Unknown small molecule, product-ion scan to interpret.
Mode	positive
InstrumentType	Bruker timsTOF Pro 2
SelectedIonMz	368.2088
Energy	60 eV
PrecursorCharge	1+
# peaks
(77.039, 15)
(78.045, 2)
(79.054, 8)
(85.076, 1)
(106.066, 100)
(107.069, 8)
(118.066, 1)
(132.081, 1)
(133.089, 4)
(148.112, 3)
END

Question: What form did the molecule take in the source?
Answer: [M+H]+
Question: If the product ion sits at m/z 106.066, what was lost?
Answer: C13H18N4O2
Question: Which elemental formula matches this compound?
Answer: C20H25N5O2
Question: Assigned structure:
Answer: N1(C(=O)CN(c2ccccc2)C(C)C)CCN(c2oc(C)nc2C#N)CC1
